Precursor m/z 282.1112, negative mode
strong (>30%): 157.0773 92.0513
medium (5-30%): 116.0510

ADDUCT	[M-H]-
FORMULA	C13H13N7O
FRAGMENTS	157.0773 C10H9N2-
GROUPS	amide, benzene ring, pyrazole
SMILES	C(=O)(NCc1nnn[nH]1)c1cc(C)n(-c2ccccc2)n1
INSTRUMENT	Bruker timsTOF Pro 2
COLLISION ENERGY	40 eV
CCS	180.3
